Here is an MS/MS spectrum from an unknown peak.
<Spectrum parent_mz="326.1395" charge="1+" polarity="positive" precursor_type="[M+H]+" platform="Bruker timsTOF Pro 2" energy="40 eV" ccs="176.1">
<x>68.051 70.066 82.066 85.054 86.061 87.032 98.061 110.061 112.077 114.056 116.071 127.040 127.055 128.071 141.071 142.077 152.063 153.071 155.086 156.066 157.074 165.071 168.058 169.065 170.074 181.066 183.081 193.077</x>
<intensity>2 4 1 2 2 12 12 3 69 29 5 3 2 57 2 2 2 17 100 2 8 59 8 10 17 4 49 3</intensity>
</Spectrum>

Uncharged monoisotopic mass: 325.1314. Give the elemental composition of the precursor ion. C19H20NO4+. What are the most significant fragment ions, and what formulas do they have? 165.071 C13H9+; 155.086 C12H11+; 112.077 C6H10NO+. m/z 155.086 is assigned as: C12H11+. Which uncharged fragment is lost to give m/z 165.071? C6H11NO4. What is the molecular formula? C19H19NO4. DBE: 11. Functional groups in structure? carboxylic acid; amide; benzene ring; pyrrolidine. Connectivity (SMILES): O=C(O)C1CCN(C(=O)COc2ccccc2-c2ccccc2)C1. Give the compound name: 1-(2-{[1,1'-biphenyl]-2-yloxy}acetyl)pyrrolidine-3-carboxylic acid.
